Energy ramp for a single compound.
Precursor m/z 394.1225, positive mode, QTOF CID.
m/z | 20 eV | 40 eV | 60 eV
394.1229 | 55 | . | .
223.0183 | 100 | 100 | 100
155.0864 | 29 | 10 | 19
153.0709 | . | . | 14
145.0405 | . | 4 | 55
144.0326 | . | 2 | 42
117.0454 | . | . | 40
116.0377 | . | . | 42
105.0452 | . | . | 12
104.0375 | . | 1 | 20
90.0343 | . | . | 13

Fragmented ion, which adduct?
[M+H]+
Propose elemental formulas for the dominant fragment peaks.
155.0864 C12H11+; 153.0709 C12H9+; 145.0405 C8H5N2O+; 144.0326 C8H4N2O+; 117.0454 C7H5N2+; 116.0377 C7H4N2+
Empirical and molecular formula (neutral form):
C21H19N3O3S
Proposed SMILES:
CS(=O)(=O)c1nc(C(=O)NCCc2cccc3ccccc23)c2ccccn12
Name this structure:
3-methanesulfonyl-N-[2-(naphthalen-1-yl)ethyl]imidazo[1,5-a]pyridine-1-carboxamide
